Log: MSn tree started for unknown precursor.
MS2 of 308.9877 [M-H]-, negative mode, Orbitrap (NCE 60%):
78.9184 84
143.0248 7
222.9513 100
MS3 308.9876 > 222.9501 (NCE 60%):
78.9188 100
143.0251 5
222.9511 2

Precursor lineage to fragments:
C12H10BrN2O3- -(C4H6O2)-> C8H4BrN2O-
Question: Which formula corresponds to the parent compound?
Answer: C12H11BrN2O3
Question: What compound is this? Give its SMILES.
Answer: c1(=O)c2cc(Br)ccc2ncn1CC(C)C(=O)O
